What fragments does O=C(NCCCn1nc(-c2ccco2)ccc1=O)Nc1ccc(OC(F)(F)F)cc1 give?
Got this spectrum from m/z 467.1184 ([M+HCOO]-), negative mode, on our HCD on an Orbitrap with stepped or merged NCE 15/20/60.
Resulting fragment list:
strong (>30%): 84.9901 [CF3O-] 176.0320 421.1123 [C19H16F3N4O4-]
medium (5-30%): 44.9977 110.0407 161.0349 [C8H5N2O2-]
